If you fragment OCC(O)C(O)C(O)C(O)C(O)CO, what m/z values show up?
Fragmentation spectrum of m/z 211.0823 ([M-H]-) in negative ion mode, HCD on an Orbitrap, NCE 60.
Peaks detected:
41.0027 10
43.0184 11
55.0183 20
59.0132 100
71.0132 75
73.0288 13
85.0288 17
101.0237 10
